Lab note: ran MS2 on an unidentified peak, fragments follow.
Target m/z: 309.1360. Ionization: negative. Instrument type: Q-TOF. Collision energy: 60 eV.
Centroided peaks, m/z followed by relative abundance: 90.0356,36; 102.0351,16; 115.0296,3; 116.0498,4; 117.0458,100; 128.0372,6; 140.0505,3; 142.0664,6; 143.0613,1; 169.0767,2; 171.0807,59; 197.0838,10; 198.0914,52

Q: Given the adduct [M-H]-, what is the neutral mass? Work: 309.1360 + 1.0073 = 310.1433 Da.
Of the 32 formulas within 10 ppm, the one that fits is C17H18N4O2 (+1.0 ppm, RDBE 11).
Main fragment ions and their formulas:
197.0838 C11H9N4-, loss of C6H8O2
171.0807 C12H11O-, loss of C5H6N4O
142.0664 C10H8N-, loss of C7H9N3O2
140.0505 C10H6N-, loss of C7H11N3O2
128.0372 C8H4N2-, loss of C9H13N2O2
102.0351 C7H4N-, loss of C10H13N3O2
90.0356 C6H4N-, loss of C11H13N3O2
Interpreted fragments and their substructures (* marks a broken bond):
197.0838 *Nc1cccc(-c2nc(C3CC3)n[nH]2)c1
102.0351 *CNc1cccc(*)c1
90.0356 *Nc1cccc(*)c1
The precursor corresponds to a C17H18N4O2 species with structure OCc1ccc(CNc2cccc(-c3nc(C4CC4)n[nH]3)c2)o1.
